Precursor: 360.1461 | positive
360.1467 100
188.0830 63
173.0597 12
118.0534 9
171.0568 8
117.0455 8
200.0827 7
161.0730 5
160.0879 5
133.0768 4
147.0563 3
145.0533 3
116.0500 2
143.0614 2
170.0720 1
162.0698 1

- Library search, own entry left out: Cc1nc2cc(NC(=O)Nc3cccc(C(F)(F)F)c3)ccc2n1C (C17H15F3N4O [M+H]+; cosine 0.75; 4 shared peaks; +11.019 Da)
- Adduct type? [M+H]+
- What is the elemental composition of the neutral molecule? C20H17N5O2
- Which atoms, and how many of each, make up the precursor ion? C20H18N5O2+
- Which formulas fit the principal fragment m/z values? 188.0830 C10H10N3O+, 171.0568 C10H7N2O+, 118.0534 C7H6N2+
- In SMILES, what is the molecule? N#Cc1ccc(CN2CCC(NC(=O)c3ccc4nccn4c3)C2=O)cc1
- Instrument: Bruker timsTOF Pro 2
- Which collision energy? stepped 20/40/60 eV
- CCS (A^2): 186.3
